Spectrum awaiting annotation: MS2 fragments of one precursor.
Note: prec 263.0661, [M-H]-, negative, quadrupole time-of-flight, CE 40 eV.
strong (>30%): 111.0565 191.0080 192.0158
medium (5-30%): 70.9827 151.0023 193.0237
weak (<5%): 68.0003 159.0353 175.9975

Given [M-H]-, one obtains M = 263.0661 + 1.0073 = 264.0734 Da.
Within 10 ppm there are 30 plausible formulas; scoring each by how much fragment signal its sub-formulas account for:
C13H13FN2OS +0.4 ppm, 99%
C10H11F3N2O3 +4.5 ppm, 94%
C8H8N8O3 +5.5 ppm, 93%
C8H16N4O2S2 +7.2 ppm, 94%
C13H13FN2OS is favoured by the fragmentation data (+0.4 ppm; RDBE 8).
Product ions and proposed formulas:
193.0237 C9H6FN2S-, loss of C4H6O
192.0158 C9H5FN2S-, loss of C4H7O
191.0080 C9H4FN2S-, loss of C4H8O
Observed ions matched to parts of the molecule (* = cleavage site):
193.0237 *Nc1nc(-c2ccc(F)cc2)cs1
192.0158 *Nc1nc(-c2ccc(F)cc2)cs1
191.0080 *Nc1nc(-c2ccc(F)cc2)cs1
Taken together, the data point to CC(C)C(=O)Nc1nc(-c2ccc(F)cc2)cs1 (C13H13FN2OS).
